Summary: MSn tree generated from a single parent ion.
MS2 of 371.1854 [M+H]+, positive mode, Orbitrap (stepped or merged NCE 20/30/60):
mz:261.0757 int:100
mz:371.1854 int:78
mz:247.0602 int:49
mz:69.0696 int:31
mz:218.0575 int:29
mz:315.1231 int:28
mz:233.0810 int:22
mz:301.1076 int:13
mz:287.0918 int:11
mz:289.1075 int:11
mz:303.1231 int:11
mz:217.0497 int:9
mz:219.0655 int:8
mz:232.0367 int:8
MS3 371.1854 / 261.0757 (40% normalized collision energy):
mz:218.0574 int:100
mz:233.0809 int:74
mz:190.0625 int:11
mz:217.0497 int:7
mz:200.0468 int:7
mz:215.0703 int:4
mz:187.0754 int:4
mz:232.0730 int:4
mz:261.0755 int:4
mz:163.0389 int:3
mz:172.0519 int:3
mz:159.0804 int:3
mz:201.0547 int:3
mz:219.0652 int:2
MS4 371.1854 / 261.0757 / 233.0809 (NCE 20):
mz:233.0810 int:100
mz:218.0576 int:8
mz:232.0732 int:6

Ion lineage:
C22H27O5+, minus C8H14 gives C14H13O5+, minus CO gives C13H13O4+
FORMULA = C22H26O5
CLASS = Organoheterocyclic compounds > Naphthofurans
SMILES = COC1=C(C)C(=O)c2c(cc(O)c3c2OC(C)C3(C)CCC=C(C)C)C1=O
NAME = Furaquinocin C
